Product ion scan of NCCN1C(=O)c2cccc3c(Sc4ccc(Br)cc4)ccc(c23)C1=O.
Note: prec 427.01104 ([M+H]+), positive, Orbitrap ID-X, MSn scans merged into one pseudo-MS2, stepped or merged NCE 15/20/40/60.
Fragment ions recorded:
259.04550   1.00
409.98509   0.97 [C20H13BrNO2S+]
58.06515   0.69
365.95889   0.49 [C18H9BrNOS+]
237.06055   0.22
238.06352   0.19
186.92131   0.16 [C6H4BrS+]
234.05019   0.13 [C16H10S+]
214.06547   0.13
355.97455   0.13 [C17H11BrNOS+]
427.01220   0.11 [C20H16BrN2O2S+]
227.07331   0.10
